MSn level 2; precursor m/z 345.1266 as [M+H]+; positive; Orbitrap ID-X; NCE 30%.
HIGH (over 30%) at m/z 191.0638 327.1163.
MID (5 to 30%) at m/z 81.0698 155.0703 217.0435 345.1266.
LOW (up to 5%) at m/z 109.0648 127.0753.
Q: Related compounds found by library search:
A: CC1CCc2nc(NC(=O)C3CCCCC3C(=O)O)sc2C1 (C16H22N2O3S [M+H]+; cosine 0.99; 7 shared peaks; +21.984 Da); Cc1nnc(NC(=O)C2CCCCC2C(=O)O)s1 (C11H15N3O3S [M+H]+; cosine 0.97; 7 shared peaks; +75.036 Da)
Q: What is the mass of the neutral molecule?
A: 344.1195
Q: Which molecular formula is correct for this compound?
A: C18H20N2O3S
Q: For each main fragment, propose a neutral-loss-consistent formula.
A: 327.1163 C18H19N2O2S+, 217.0435 C11H9N2OS+, 191.0638 C10H11N2S+, 155.0703 C8H11O3+, 109.0648 C7H9O+, 81.0698 C6H9+
Q: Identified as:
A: 2-{[4-(4-methylphenyl)-1,3-thiazol-2-yl]carbamoyl}cyclohexanecarboxylic acid
Q: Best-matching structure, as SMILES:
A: Cc1ccc(-c2csc(NC(=O)C3CCCCC3C(=O)O)n2)cc1
